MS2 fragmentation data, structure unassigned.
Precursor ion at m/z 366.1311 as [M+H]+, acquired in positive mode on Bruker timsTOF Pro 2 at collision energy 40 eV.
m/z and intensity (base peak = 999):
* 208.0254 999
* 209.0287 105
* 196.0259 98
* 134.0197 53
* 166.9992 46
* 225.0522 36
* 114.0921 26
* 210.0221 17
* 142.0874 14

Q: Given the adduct [M+H]+, what is the neutral mass? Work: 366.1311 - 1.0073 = 365.1238 Da.
Formula: C17H23N3O2S2, +1.8 ppm, RDBE 8 (one of 98 candidates at 10 ppm).
Peak-by-peak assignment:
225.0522 C10H13N2S2+, loss of C7H11NO2
208.0254 C10H10NS2+, loss of C7H14N2O2
196.0259 C9H10NS2+, loss of C8H14N2O2
Q: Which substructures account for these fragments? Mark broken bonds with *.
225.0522 *NCCc1ccc(-c2csc(C)n2)s1
208.0254 *CCc1ccc(-c2csc(C)n2)s1
196.0259 *Cc1ccc(-c2csc(C)n2)s1
We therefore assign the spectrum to Cc1nc(-c2ccc(CCNC(=O)CNC(=O)C(C)(C)C)s2)cs1, a compound of formula C17H23N3O2S2.
